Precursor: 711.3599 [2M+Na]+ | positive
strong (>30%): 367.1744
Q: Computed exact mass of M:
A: 344.1848
Q: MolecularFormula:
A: C18H24N4O3
Q: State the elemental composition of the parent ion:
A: C36H48N8NaO6+
Q: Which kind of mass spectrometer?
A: Bruker timsTOF Pro 2
Q: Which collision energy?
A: 20 eV
